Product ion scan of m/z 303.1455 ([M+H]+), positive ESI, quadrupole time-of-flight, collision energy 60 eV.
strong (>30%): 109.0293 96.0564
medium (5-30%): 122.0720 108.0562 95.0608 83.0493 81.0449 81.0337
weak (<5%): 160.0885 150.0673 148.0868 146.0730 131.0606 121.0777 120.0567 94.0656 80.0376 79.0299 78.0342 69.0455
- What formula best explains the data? C15H18N4O3
- SMILES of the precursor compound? Cc1ccoc1C(=O)NC1CCOCC1Nc1ccncn1
